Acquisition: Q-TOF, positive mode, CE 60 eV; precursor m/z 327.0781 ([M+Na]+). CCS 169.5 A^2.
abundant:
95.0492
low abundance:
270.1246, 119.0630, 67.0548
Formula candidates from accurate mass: C23H12O (+0.2 ppm), C10H19F2O6P (+0.5 ppm), C15H16N2O3S (+2.4 ppm); 59 CHNOPSFCl formulas within 10 ppm
Which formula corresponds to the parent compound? C15H16N2O3S
Major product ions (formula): 95.0492 C6H7O+
Enter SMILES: Cc1ccc(CN(C)S(=O)(=O)Cc2ccccc2C#N)o1
